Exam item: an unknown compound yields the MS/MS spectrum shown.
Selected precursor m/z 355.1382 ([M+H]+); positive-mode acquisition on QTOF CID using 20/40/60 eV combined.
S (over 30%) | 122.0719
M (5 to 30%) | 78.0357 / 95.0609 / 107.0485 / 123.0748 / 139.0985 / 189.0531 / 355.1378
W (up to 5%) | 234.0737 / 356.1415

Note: [M+H]+ assumed; M = 355.1382 - 1.0073 = 354.1309 Da.
Taking C16H17F3N4O2 from the 86 candidates at 10 ppm (+1.6 ppm error, RDBE 9).
Peak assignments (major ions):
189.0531 C9H8F3O+, loss of C7H10N4O
107.0485 C7H7O+, loss of C9H11F3N4O
The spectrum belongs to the C16H17F3N4O2 compound N(C(=O)Cc1cccc(OCC(F)(F)F)c1)C1(c2nnc[nH]2)CCC1.
